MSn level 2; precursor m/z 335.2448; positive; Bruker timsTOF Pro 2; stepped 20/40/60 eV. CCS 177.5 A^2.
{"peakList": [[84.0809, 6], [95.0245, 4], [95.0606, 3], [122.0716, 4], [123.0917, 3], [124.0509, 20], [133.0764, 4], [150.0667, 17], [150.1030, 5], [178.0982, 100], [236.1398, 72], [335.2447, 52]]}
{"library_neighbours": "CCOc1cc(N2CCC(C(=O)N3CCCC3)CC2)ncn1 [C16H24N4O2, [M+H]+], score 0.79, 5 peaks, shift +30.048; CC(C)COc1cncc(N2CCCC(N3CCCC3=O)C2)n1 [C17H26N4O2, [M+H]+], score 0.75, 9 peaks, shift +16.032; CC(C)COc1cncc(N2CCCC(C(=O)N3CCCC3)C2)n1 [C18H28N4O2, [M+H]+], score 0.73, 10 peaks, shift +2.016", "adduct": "[M+H]+", "candidate_formulas": "C15H31FN4O3 (-1.5 ppm), C18H30N4O2 (+1.9 ppm), C15H34N4O2S (-8.1 ppm), C13H28F2N8 (-8.9 ppm); 13 CHNOPSFCl formulas within 10 ppm", "formula": "C18H30N4O2", "diagnostic_ions": "84.0809 = tetrahydropyridinium (piperidine type)", "smiles": "OCCCOc1cncc(N2CCCC(N3CCCCCC3)C2)n1"}
